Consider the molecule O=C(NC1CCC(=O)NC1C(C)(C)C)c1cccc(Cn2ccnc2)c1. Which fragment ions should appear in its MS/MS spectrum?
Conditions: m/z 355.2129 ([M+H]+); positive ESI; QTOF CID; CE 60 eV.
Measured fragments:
msms = {157.0760: 7, 138.0919: 28, 134.0607: 19, 130.0663: 9, 119.0497: 43, 118.0420: 10, 110.0970: 13, 106.0657: 14, 103.0548: 7, 91.0547: 100, 90.0470: 15, 79.0552: 7}
CCS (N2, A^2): 183.9
